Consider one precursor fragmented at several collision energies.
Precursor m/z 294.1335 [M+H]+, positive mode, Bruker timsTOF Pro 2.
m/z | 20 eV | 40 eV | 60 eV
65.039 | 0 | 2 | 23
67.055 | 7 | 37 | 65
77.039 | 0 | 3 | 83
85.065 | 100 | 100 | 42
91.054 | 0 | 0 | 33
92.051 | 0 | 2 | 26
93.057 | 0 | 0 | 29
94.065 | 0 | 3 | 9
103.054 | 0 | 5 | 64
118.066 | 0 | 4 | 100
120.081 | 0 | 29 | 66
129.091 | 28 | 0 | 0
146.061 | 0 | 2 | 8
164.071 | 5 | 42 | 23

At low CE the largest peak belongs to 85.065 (C5H9O+); by high CE, 118.066 (C8H8N+) is largest.
Main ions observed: 164.071 C9H10NO2+, 129.091 C7H13O2+, 120.081 C8H10N+, 118.066 C8H8N+, 103.054 C8H7+, 93.057 C6H7N+, 92.051 C6H6N+, 91.054 C7H7+. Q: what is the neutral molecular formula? C15H19NO5. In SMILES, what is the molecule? CC(OCC1CCCO1)C(=O)Nc1ccc(C(=O)O)cc1.
